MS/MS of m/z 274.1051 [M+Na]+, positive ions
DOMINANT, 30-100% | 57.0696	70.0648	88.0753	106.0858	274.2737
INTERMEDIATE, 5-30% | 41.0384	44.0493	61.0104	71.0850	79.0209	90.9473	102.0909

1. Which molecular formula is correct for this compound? C13H17NO4
2. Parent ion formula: C13H17NNaO4+
3. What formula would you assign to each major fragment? 102.0909 C5H12NO+; 88.0753 C4H10NO+; 71.0850 C5H11+; 70.0648 C4H8N+; 57.0696 C4H9+; 44.0493 C2H6N+; 41.0384 C3H5+
4. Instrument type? Orbitrap ID-X
5. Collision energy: 45% (normalized)
